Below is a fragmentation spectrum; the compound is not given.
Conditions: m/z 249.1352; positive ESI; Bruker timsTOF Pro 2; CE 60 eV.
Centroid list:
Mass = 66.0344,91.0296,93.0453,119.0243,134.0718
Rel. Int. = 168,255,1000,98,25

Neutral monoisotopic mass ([M+H]+): 249.1352 - 1.0073 = 248.1279 Da
With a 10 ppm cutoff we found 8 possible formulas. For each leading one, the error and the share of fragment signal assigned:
C9H17FN4O3 -2.2 ppm, 76%
C12H16N4O2 +2.4 ppm, 100%
C7H17ClN8 +5.9 ppm, 17%
C7H16F4N4O +7.7 ppm, 65%
The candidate C12H16N4O2 wins on explained fragment intensity; error +2.4 ppm, RDBE 7.
Top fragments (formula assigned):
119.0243 C6H3N2O+, loss of C6H14N2O
93.0453 C5H5N2+, loss of C7H12N2O2
91.0296 C5H3N2+, loss of C7H14N2O2
66.0344 C4H4N+, loss of C8H13N3O2
Fragment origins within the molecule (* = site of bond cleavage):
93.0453 *Nc1cccc(*)n1
91.0296 *Nc1cccc(*)n1
Note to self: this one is C=C(C)CNC(=O)Nc1cccc(C(=O)NC)n1, C12H16N4O2.
